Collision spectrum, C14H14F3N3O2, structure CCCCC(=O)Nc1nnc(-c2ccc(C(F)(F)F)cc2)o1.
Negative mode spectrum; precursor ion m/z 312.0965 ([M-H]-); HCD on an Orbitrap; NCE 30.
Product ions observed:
small at m/z 228.040.
medium at m/z 157.027, 185.033, 312.097.
large at m/z 125.072, 213.028.
